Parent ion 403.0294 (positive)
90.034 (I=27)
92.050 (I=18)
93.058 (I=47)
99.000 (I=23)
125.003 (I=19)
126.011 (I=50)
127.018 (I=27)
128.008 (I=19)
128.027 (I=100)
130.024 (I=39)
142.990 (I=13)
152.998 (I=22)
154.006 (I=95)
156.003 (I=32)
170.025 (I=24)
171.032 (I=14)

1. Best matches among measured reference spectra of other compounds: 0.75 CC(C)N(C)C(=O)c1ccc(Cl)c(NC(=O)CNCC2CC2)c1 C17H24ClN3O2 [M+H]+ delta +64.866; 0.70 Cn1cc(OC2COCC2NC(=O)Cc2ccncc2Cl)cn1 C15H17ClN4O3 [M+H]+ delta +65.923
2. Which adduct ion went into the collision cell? [M+H]+
3. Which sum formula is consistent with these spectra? C16H16Cl2N2O4S
4. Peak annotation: 154.006 C7H5ClNO+, 128.027 C6H7ClN+, 126.011 C6H5ClN+
5. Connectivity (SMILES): CC(C)NC(=O)c1ccc(Cl)c(NS(=O)(=O)c2cccc(Cl)c2O)c1
6. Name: 4-chloro-3-(3-chloro-2-hydroxybenzenesulfonamido)-N-(propan-2-yl)benzamide
7. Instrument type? Bruker timsTOF Pro 2
8. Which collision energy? 60 eV
9. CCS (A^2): 180.0
